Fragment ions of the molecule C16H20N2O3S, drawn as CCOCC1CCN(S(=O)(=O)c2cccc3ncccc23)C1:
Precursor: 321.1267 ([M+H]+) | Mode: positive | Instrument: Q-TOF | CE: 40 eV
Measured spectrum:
M/Z  Intensity  Annotation
82.0655  11  C5H8N+
128.0494  21  C9H6N+
128.1075  8  C7H14NO+
129.0576  100  C9H7N+
130.0651  54  C9H8N+
146.0601  14
194.0270  8  C9H8NO2S+
Ion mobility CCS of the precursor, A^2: 174.4
